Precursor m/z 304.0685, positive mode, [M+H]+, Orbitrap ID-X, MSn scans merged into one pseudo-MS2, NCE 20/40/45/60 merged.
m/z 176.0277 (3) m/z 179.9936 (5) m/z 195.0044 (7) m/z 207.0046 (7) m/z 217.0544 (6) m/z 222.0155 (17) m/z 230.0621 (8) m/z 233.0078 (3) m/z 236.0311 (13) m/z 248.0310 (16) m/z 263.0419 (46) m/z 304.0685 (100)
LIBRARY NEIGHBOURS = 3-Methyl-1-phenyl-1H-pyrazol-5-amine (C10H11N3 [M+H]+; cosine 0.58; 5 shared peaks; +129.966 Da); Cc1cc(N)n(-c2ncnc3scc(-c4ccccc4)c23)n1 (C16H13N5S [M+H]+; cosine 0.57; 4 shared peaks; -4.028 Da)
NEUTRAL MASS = 303.0612
CANDIDATE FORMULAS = C13H13N5S2 (0.0 ppm), C18H7F2N3 (+1.4 ppm), C7H10ClF4N7 (-3.3 ppm), C8H17NO9S (-3.9 ppm), C11H20Cl2FNOS (-4.8 ppm); 28 CHNOPSFCl formulas within 5 ppm
FORMULA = C13H13N5S2
PRECURSOR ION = C13H14N5S2+
FRAGMENTS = 176.0277 C8H6N3S+
RDBE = 10
SMILES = CNc1nc(-c2cccc(-c3csc(NC)n3)n2)cs1
